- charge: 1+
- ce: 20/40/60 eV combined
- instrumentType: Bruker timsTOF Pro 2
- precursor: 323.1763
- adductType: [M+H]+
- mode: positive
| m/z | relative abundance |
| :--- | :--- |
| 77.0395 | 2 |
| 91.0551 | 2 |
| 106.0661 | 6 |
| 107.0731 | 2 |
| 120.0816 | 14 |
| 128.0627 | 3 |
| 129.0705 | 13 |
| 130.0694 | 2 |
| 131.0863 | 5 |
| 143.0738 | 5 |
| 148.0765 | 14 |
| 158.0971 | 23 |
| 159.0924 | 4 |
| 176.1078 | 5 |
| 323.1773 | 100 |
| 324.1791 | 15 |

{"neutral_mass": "322.1681", "fragments": "158.0971 C11H12N+, 148.0765 C9H10NO+, 120.0816 C8H10N+", "formula": "C20H22N2O2", "rdbe": "11", "smiles": "C1OC2(CCN(C(=O)CCc3cncc(C)c3)C2)c2ccccc21"}
